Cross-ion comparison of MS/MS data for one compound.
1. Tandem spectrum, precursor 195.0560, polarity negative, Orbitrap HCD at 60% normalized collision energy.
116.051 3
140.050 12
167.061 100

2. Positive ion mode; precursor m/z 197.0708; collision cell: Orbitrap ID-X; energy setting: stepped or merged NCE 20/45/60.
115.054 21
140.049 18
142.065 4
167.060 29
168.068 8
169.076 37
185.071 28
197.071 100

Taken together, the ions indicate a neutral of 196.0633 from 195.0560 as [M-H]-; 196.0635 from 197.0708 as [M+H]+.
Q: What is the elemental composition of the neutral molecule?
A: C12H8N2O
Q: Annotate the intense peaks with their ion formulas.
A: from the [M+H]+ precursor, 169.076 C11H9N2+, 168.068 C11H8N2+, 167.060 C11H7N2+
Q: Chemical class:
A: Alkaloids and derivatives > Harmala alkaloids
Q: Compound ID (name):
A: 9H-pyrido[3,4-b]indole-1-carbaldehyde
Q: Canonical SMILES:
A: O=Cc1nccc2c1[nH]c1ccccc12
Q: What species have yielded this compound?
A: Picrasma quassioides
